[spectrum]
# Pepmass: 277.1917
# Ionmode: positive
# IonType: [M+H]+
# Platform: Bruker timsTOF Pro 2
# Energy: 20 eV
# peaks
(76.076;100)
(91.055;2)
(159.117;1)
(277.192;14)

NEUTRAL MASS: 276.1838
FORMULA: C16H24N2O2
FRAGMENTS: 76.076 C3H10NO+
GROUPS: alcohol, urea, benzene ring
SMILES: CN(CCO)C(=O)NC1CCC(Cc2ccccc2)C1
NAME: 1-(3-benzylcyclopentyl)-3-(2-hydroxyethyl)-3-methylurea
